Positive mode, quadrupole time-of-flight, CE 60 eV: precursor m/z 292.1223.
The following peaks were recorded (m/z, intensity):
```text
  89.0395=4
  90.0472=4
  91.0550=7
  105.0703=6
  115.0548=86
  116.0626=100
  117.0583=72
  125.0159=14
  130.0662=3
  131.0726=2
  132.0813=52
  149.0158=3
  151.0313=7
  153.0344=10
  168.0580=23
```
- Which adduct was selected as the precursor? [M+H]+
- What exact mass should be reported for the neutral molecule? 291.1138
- Annotate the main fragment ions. 168.0580 C9H11ClN+, 151.0313 C9H8Cl+, 132.0813 C9H10N+, 125.0159 C7H6Cl+, 116.0626 C9H8+, 115.0548 C9H7+, 91.0550 C7H7+, 89.0395 C7H5+
- Determine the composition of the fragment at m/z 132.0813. C9H10N+
- Which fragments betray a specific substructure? 125.0159 = chlorobenzyl; 91.0550 = benzyl/tropylium
- Elemental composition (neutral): C15H18ClN3O
- What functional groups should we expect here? amide; benzene ring; pyrazole; aryl chloride
- Propose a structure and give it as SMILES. c1cccc(Cl)c1C(C(C)NC(=O)CC)n1cccn1
